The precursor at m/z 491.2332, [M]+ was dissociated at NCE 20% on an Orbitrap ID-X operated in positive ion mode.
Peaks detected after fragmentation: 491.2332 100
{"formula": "C32H31N2O3+"}
